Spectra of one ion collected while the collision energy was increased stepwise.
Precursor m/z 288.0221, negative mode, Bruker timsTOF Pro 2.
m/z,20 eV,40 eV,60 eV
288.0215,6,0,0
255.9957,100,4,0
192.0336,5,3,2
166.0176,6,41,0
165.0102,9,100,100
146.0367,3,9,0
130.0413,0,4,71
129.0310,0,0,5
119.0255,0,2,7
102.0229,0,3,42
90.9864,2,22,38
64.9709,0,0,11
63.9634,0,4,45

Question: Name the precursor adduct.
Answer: [M-H]-
Question: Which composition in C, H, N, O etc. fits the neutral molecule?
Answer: C10H12ClN3O3S
Question: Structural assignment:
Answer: [nH]1ncc2c(Cl)ccc(NS(=O)(=O)CCOC)c12
